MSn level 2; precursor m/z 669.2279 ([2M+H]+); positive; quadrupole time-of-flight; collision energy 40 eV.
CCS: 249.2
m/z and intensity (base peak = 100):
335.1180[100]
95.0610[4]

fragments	95.0610 C5H7N2+
formula	C15H18N4O3S
smiles	c1cc(S(=O)(=O)NCC=C)ccc1C(=O)NCc1nccn1C
